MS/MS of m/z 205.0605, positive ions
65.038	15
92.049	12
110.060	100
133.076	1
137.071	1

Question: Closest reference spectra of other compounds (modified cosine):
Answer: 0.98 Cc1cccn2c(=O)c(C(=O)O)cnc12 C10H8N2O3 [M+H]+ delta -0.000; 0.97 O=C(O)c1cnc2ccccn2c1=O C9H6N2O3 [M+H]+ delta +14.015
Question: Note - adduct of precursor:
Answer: [M+H]+
Question: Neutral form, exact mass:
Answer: 204.0535
Question: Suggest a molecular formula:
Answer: C10H8N2O3
Question: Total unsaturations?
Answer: 8
Question: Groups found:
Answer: carboxylic acid, pyridine, pyrimidine
Question: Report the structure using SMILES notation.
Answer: Cc1ccn2c(=O)c(C(=O)O)cnc2c1
Question: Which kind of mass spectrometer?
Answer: Orbitrap ID-X
Question: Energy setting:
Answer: NCE 60
